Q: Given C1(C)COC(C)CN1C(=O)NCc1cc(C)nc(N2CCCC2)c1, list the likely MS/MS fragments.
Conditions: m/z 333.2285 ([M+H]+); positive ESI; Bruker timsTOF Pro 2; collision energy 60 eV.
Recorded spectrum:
abundant, > 30 % | 176.0823 [C9H10N3O+], 216.1140 [C12H14N3O+], 218.1296 [C12H16N3O+]
less abundant, 5–30 % | 104.0503 [C7H6N+], 119.0611 [C7H7N2+], 134.0845 [C8H10N2+], 147.0561 [C8H7N2O+], 164.0825 [C8H10N3O+], 176.1319 [C11H16N2+], 188.0828 [C10H10N3O+]
low abundance, ≤ 5 % | 77.0399 [C6H5+], 147.0924 [C9H11N2+], 148.1001 [C9H12N2+], 174.1155 [C11H14N2+], 190.0985 [C10H12N3O+], 201.0902, 214.0976 [C12H12N3O+]
CCS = 190.4
